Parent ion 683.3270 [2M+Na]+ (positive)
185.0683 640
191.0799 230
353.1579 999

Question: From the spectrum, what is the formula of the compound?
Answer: C17H22N4O3
Question: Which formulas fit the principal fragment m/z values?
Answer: 353.1579 C17H22N4NaO3+, 191.0799 C8H12N2NaO2+, 185.0683 C9H10N2NaO+
Question: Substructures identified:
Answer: amide, lactam, pyridine
Question: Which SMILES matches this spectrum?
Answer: CCc1cccc(C(=O)N2CC(N3CC(C(=O)NC)CC3=O)C2)n1
Question: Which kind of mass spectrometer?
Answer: Bruker timsTOF Pro 2
Question: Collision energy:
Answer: 60 eV
Question: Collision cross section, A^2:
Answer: 253.5
